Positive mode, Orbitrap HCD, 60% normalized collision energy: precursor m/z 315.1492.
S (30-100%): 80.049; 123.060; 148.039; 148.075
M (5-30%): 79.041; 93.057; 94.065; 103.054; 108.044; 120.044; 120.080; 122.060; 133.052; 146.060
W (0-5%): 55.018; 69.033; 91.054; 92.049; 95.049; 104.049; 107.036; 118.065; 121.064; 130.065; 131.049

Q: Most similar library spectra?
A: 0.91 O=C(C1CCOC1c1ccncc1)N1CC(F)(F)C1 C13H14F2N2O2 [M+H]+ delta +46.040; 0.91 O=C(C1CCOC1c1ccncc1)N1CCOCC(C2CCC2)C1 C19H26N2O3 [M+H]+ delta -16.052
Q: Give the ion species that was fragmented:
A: [M+H]+
Q: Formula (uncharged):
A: C18H19FN2O2
Q: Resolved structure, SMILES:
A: Cc1ccc(CNC(=O)C2CCOC2c2ccncc2)cc1F
